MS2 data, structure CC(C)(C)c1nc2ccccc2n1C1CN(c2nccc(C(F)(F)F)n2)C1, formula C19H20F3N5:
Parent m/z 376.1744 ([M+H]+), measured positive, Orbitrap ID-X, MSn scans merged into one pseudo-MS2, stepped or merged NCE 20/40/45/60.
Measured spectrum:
m/z       rel_int   assignment
68.9945   10        CF3+
94.0399   17        C4H4N3+
95.0238   13
97.0195   18
117.0257  10
145.0206  9
147.0163  13        C5H2F3N2+
164.0429  23        C5H5F3N3+
165.0269  57
174.0273  25        C6H3F3N3+
201.1386  9         C13H17N2+
202.0586  100       C8H7F3N3+
376.1740  24        C19H21F3N5+
